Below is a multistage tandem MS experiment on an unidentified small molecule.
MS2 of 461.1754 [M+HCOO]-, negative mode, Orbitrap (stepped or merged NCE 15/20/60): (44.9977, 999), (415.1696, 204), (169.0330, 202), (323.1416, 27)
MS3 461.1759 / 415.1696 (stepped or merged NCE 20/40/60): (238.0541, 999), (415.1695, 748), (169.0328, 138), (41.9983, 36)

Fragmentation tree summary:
C23H29N2O6S-, minus CH2O2 gives C22H27N2O4S-
State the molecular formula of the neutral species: C22H28N2O4S
Compound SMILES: CCS(=O)(=O)c1ccc(C(C)NC(=O)N2CCCc3cc(OC)ccc3C2)cc1
